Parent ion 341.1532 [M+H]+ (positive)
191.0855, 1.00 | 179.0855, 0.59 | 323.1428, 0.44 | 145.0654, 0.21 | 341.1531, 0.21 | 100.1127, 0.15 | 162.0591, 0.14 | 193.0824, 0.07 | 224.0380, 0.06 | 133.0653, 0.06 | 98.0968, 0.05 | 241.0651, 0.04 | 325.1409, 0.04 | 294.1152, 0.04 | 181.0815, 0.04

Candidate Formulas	C16H24N2O4S (+0.7 ppm), C11H22ClF5N4 (+1.8 ppm), C12H17F5N6 (+7.2 ppm), C19H26ClFS (+9.2 ppm), C11H22F2N6O2S (-9.9 ppm); 58 CHNOPSFCl formulas within 10 ppm
Formula	C16H24N2O4S
Precursor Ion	C16H25N2O4S+
Fragments	323.1428 C16H23N2O3S+, 224.0380 C10H10NO3S+, 162.0591 C6H12NO2S+, 145.0654 C10H9O+, 100.1127 C6H14N+
Neutral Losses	H2O (water) to 323.1428
Smiles	CC1CCCCN1S(=O)(=O)NCC(Cc1ccccc1)C(=O)O
Instrument	Bruker timsTOF Pro 2
Collision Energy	20 eV
Ccs	169.4
